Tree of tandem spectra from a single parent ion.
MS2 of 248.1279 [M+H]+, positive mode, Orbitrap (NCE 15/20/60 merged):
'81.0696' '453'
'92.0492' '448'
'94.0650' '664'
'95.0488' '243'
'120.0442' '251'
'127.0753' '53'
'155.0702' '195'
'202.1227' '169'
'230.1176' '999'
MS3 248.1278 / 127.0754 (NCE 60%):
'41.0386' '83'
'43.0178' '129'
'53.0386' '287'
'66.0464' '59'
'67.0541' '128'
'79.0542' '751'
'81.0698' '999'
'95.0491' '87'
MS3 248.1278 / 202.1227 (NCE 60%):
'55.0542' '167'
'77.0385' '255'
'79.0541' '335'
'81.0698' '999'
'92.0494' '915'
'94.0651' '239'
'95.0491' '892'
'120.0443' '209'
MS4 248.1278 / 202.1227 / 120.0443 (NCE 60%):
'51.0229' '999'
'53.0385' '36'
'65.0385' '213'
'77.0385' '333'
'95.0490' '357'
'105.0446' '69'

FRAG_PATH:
C14H18NO3+, minus C7H7NO gives C7H11O2+
C14H18NO3+, minus CH2O2 gives C13H16NO+, minus C6H10 gives C7H6NO+
formula: C14H17NO3
smiles: O=C(O)C1CCCCC1C(=O)Nc1ccccc1
